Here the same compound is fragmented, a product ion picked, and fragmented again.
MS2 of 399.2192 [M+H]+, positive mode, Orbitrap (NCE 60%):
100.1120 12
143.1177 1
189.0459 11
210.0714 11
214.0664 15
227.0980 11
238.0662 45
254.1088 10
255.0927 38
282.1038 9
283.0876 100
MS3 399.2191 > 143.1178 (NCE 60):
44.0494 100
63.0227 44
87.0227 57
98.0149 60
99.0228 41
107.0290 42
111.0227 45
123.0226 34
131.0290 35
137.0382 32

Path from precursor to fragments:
C22H28FN4O2+ -(C15H13FN2O)-> C7H15N2O+
Q: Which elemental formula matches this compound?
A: C22H27FN4O2
Q: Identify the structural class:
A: Organoheterocyclic compounds > Indoles and derivatives > Indolines
Q: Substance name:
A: Sunitinib
Q: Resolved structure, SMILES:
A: CCN(CC)CCNC(=O)c1c(C)[nH]c(C=C2C(=O)Nc3ccc(F)cc32)c1C
